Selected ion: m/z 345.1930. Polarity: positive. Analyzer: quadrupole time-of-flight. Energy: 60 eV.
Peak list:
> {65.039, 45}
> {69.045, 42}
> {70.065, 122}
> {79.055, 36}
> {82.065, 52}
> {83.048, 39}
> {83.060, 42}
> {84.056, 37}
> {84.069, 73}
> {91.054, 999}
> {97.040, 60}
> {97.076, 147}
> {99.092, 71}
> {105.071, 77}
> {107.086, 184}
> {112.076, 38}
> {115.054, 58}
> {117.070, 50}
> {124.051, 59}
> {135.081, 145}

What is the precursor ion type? [M+H]+. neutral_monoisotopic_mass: 344.1848. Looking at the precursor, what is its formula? C18H25N4O3+. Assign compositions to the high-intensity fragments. 135.081 C9H11O+, 107.086 C8H11+, 105.071 C8H9+, 99.092 C5H11N2+, 97.076 C5H9N2+, 91.054 C7H7+, 84.069 C4H8N2+, 70.065 C4H8N+. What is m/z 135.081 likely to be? C9H11O+. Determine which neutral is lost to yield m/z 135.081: C9H14N4O2. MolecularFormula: C18H24N4O3. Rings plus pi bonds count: 9. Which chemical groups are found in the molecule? amide; tertiary amine; benzene ring; piperazine. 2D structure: Cc1ccc(OC(C)C(=O)N2CCN(Cc3noc(C)n3)CC2)cc1.
